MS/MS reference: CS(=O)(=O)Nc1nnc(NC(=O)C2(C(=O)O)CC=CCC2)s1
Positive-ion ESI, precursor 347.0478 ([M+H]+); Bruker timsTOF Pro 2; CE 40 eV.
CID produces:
mz	abundance	Annotation
79.054	53	C6H7+
81.071	23	C6H9+
116.016	82
141.995	320
143.003	438	C3H3N4OS+
195.001	44
220.980	1000	C4H5N4O3S2+
CCS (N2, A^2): 251.9
